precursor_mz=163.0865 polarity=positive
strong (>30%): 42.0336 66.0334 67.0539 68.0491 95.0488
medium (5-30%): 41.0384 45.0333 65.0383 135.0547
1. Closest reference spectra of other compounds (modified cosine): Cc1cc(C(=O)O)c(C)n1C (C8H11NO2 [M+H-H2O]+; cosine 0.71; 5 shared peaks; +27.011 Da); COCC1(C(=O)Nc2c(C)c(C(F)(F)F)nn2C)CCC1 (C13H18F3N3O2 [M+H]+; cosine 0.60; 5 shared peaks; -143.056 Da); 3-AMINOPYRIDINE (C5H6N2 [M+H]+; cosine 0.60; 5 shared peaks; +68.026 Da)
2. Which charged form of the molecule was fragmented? [M+H-H2O]+
3. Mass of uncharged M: 180.0899
4. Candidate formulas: C9H12N2O2 (-0.5 ppm), C4H13ClN6 (+4.3 ppm)
5. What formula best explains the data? C9H12N2O2
6. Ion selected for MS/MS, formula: C9H11N2O+
7. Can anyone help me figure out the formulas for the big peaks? 135.0547 C7H7N2O+, 41.0384 C3H5+
8. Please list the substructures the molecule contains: carboxylic acid, pyrazole
9. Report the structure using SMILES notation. Cn1nc(C(=O)O)c2c1CCCC2
10. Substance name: 1-METHYL-4,5,6,7-TETRAHYDRO-1H-INDAZOLE-3-CARBOXYLIC ACID
11. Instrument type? Orbitrap ID-X
12. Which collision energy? NCE 60
